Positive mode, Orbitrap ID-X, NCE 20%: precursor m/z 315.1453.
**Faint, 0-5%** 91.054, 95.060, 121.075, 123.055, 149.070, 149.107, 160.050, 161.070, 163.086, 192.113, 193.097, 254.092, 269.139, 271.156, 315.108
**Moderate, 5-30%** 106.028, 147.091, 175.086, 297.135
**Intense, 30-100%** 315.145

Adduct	[M+H]+
Candidate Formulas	C15H26Cl2F2 (+0.2 ppm), C16H18N4O3 (+0.4 ppm), C9H18N10OS (-1.8 ppm), C13H22ClF3N2O (+2.4 ppm); 21 CHNOPSFCl formulas within 5 ppm
Formula	C16H18N4O3
Neutral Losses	H2O (water) to 297.135, CH2O2 (formic acid (or H2O + CO)) to 269.139
Rdbe	10
Smiles	Cn1cc(C2CC(C(=O)O)CN(C(=O)c3ccncc3)C2)cn1
